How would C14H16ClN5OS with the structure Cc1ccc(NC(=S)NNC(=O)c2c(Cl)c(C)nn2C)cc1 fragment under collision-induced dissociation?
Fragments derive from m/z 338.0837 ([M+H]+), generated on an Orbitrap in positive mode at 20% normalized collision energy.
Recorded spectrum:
108.081 : 32 / 131.037 : 302 / 150.037 : 122 / 157.016 : 34 / 189.054 : 999 / 231.010 : 75
